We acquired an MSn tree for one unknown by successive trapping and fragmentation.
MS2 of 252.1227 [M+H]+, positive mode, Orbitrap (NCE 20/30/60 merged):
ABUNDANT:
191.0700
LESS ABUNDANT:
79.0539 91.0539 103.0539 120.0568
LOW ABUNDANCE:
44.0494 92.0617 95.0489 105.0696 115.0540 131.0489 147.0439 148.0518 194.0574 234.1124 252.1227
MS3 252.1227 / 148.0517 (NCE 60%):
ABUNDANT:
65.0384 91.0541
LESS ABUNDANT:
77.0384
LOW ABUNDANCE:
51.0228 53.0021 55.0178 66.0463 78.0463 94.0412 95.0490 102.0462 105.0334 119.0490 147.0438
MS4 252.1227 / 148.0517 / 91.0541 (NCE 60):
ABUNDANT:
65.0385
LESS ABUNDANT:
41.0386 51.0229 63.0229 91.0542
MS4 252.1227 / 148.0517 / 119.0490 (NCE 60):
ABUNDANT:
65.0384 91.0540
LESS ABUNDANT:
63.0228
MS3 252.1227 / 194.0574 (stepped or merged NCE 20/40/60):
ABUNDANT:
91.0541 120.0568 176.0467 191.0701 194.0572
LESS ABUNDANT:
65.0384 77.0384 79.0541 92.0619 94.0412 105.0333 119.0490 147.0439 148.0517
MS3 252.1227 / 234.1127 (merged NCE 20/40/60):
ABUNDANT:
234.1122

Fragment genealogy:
C13H18NO4+, minus C4H10NO2 gives C9H8O2+, minus C2HO2 gives C7H7+
C13H18NO4+, minus C4H10NO2 gives C9H8O2+, minus CHO gives C8H7O+
C13H18NO4+, minus C3H8N gives C10H10O4+
C13H18NO4+, minus H2O gives C13H16NO3+
Q: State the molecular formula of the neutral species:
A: C13H17NO4
Q: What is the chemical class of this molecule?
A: Benzenoids > Benzene and substituted derivatives > Benzoic acids and derivatives
Q: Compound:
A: Alibendol
Q: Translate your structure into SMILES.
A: C=CCc1cc(OC)c(O)c(C(=O)NCCO)c1
